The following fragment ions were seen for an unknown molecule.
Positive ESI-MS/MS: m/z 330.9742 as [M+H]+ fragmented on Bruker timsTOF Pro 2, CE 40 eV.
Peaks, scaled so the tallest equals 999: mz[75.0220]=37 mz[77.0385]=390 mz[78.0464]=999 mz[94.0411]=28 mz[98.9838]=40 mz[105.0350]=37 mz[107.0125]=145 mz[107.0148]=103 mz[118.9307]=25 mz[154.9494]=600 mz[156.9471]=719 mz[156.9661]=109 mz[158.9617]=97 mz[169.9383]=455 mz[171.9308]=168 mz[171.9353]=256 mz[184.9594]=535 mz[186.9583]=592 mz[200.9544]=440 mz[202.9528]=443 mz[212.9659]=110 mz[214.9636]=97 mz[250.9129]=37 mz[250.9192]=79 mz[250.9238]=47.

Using [M+H]+, the arithmetic 330.9742 - 1.0073 gives 329.9669 Da for M.
Allowing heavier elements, C11H11BrN2O3S fits at -1.4 ppm (RDBE 7).
Going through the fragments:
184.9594 C7H6BrO+, loss of C4H6N2O2S
156.9661 C6H6Br+, loss of C5H6N2O3S
154.9494 C6H4Br+, loss of C5H8N2O3S
78.0464 C6H6+, loss of C5H6BrN2O3S
77.0385 C6H5+, loss of C5H7BrN2O3S; phenyl
Annotated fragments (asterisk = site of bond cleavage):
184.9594 *c1ccc(Br)c(OC)c1
156.9661 *c1ccc(Br)c(*)c1
154.9494 *c1ccc(Br)c(*)c1
Taken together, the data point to COc1cc(S(=O)(=O)n2ccnc2C)ccc1Br (C11H11BrN2O3S).
